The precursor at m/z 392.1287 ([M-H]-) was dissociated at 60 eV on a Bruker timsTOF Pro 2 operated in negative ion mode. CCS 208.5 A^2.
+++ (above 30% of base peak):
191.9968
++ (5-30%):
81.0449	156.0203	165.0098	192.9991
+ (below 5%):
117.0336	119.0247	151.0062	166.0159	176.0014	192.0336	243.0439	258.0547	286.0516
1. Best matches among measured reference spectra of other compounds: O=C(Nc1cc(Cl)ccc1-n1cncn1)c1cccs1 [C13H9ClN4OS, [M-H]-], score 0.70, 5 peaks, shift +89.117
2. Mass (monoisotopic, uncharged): 393.1356
3. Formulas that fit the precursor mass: C21H20ClN5O (+0.9 ppm), C18H21ClFN5O2 (-2.0 ppm), C17H26Cl2FN3O2 (-6.7 ppm), C17H15F4N7 (+8.8 ppm), C11H17F2N9O5 (+9.9 ppm); 131 CHNOPSFCl formulas within 10 ppm
4. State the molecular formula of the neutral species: C21H20ClN5O
5. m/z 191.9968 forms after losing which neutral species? C13H16N2
6. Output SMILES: CCn1nc(C)cc1C(=O)Nc1nc2cccc(Cl)c2n1Cc1ccccc1
